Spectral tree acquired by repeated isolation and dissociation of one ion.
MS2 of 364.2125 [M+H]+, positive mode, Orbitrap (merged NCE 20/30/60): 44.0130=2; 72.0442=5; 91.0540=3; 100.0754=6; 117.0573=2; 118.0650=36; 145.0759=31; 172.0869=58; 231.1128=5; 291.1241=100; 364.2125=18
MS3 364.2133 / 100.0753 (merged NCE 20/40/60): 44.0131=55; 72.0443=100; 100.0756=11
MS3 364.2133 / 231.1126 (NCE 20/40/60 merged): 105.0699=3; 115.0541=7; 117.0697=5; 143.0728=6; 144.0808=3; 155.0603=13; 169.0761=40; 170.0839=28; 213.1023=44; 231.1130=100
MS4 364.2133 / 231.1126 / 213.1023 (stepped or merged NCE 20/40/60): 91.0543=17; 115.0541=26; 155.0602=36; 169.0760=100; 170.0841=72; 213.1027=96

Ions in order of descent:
C21H26N5O+, minus C16H16N4 gives C5H10NO+
Formula	C21H25N5O
Smiles	c1ncn(-c2ccc(CNc3ccc(C(=O)N(CC)CC)cc3)cc2C)n1
